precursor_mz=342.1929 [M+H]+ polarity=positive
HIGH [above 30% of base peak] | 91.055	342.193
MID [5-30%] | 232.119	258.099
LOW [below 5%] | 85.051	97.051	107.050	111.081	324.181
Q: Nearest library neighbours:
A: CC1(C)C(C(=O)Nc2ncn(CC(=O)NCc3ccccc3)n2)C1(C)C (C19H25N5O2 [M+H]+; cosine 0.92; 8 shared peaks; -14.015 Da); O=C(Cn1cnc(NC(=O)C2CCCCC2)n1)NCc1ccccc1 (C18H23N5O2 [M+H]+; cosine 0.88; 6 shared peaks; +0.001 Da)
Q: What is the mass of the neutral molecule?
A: 341.1852
Q: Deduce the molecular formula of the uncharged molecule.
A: C18H23N5O2
Q: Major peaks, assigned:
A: 324.181 C18H22N5O+, 258.099 C12H12N5O2+, 232.119 C11H14N5O+, 111.081 C7H11O+, 91.055 C7H7+
Q: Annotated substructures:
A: amide; benzene ring
Q: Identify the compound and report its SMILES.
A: c1cccc(CNC(=O)Cn2cnc(NC(=O)CC(C)C3CC3)n2)c1
Q: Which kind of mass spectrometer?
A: Bruker timsTOF Pro 2
Q: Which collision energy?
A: 20/40/60 eV combined
Q: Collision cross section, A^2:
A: 195.3
